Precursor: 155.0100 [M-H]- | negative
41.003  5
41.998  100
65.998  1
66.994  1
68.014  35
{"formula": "C5H4N2O4", "class": "Diazines / Pyrimidines and pyrimidine derivatives", "smiles": "O=C(O)c1c[nH]c(=O)[nH]c1=O", "name": "2,4-Dihydroxypyrimidine-5-carboxylic acid", "main_genus": "Stevia", "instrument": "Orbitrap ID-X", "collision_energy": "60% (normalized)"}
